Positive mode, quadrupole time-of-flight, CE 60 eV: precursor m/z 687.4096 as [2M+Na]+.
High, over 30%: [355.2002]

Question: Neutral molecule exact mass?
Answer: 332.2100
Question: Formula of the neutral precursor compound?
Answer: C19H28N2O3
Question: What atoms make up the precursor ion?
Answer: C38H56N4NaO6+
Question: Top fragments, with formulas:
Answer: 355.2002 C19H28N2NaO3+
Question: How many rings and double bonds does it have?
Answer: 7
Question: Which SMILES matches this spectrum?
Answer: CCOc1ccccc1C(CC(=O)N1CCC(C)CC1)NC(C)=O
